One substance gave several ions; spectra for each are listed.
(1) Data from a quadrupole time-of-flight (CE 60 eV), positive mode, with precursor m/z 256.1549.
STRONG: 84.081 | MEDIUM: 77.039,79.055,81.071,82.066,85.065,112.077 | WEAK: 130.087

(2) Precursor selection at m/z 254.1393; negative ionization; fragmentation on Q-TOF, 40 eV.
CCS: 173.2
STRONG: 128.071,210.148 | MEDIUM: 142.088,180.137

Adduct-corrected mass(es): 255.1476 from 256.1549 as [M+H]+; 255.1466 from 254.1393 as [M-H]-.
1. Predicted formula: C13H21NO4
2. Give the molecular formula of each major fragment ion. from the [M+H]+ precursor, 112.077 C6H10NO+; 84.081 C5H10N+; 81.071 C6H9+; 79.055 C6H7+; 77.039 C6H5+
3. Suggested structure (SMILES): C1CCOC(CC(=O)N2CCCC(C(=O)O)C2)C1
